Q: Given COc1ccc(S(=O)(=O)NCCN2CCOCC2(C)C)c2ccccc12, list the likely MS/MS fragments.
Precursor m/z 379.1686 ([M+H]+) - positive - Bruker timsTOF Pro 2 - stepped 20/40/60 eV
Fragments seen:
Tall [30-100%] | 173.060 / 379.169 [C19H27N2O4S+]
Medium [5-30%] | 127.055 [C10H7+] / 145.065 [C10H9O+] / 149.039 / 157.066 [C11H9O+] / 221.028 [C11H9O3S+] / 307.112 [C15H19N2O3S+]
Ion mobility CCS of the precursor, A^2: 188.6
